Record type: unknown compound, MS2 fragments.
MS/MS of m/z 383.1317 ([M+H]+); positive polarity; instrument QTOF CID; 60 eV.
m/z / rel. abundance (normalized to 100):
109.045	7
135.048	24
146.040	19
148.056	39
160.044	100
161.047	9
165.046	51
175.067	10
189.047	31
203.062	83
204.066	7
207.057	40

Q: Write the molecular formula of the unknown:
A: C20H16F2N4O2
Q: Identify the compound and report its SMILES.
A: Cc1cc(F)ccc1-n1ccc(C(=O)Nc2cc3c(cc2F)NC(=O)CC3)n1
